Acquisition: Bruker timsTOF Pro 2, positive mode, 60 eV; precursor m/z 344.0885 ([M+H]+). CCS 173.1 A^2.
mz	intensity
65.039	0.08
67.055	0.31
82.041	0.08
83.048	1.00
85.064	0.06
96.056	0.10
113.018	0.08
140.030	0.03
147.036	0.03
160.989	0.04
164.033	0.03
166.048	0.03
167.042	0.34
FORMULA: C14H15F2N3O3S
PRECURSOR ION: C14H16F2N3O3S+
RDBE: 8
SMILES: O=S(=O)(Nc1ccnn1C1CCCOC1)c1cc(F)cc(F)c1
